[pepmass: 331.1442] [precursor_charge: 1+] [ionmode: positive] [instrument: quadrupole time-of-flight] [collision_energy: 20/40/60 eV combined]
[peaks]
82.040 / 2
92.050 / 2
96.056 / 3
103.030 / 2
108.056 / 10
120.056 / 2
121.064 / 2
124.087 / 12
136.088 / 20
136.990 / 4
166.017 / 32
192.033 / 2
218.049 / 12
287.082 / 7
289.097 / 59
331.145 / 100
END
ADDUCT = [M+H]+
NEUTRAL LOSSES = C3H6 (propene) to 289.097
FORMULA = C16H19ClN6
SMILES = CC(C)n1cnnc1C1CCN(c2ncc(C#N)cc2Cl)CC1
